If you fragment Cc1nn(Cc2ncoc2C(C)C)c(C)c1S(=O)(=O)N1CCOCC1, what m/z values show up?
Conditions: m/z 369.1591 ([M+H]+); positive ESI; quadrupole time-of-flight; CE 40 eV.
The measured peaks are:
# tall, > 30 %
124.0767 [C7H10NO+]
# medium, 5–30 %
79.0545 82.0292 [C4H4NO+] 96.0455 [C5H6NO+] 96.0817 [C6H10N+] 97.0657 159.0233
# short, ≤ 5 %
69.0705 77.0385 81.0576 [C5H7N+] 246.0902 [C9H16N3O3S+]
